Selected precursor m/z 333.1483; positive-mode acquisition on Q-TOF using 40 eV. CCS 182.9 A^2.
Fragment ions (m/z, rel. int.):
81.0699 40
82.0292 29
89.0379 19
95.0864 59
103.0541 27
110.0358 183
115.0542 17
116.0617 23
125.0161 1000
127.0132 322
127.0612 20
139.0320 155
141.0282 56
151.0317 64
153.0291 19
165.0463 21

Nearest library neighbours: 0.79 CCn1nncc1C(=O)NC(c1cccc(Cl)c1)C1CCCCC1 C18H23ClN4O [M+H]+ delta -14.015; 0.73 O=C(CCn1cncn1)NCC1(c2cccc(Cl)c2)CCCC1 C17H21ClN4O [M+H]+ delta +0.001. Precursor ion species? [M+H]+. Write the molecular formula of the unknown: C17H21ClN4O. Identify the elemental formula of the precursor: C17H22ClN4O+. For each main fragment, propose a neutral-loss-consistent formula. 151.0317 C9H8Cl+, 139.0320 C8H8Cl+, 125.0161 C7H6Cl+, 95.0864 C7H11+, 81.0699 C6H9+. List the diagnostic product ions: 125.0161 = chlorobenzyl. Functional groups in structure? amide, benzene ring, aryl chloride. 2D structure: Cc1n[nH]nc1C(=O)NC(c1cccc(Cl)c1)C1CCCCC1. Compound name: N-[(3-chlorophenyl)(cyclohexyl)methyl]-5-methyl-2H-1,2,3-triazole-4-carboxamide.
